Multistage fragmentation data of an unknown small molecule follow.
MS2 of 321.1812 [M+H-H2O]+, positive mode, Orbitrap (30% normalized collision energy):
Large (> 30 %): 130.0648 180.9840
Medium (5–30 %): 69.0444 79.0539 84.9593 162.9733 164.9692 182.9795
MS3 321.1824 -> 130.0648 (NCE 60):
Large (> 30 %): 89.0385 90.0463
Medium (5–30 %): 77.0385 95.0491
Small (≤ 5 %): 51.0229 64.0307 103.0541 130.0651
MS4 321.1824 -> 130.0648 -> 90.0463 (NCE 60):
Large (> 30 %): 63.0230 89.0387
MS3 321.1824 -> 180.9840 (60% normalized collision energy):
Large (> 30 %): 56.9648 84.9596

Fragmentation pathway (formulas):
C18H21N6+ -(C9H13N5)-> C9H8N+ -(C2H2N)-> C7H6+
1. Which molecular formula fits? C18H22N6O
2. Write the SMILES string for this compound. OC1CC(Cn2cccn2)CC1NCc1ccc(-n2ccnn2)cc1
